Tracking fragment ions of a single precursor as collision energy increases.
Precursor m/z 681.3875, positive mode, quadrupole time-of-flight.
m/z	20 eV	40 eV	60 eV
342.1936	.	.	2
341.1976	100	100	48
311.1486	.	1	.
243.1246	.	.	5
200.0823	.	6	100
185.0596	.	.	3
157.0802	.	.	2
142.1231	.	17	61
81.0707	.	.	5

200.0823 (C11H10N3O+) becomes the base peak at high energy, while 341.1976 (C19H25N4O2+) holds that role at low energy.
Adduct	[2M+H]+
Fragments	341.1976 C19H25N4O2+, 200.0823 C11H10N3O+, 142.1231 C8H16NO+
Formula	C19H24N4O2
Smiles	Cn1ncc(NC(=O)N2CCOCC3(CCC3)C2)c1-c1ccccc1
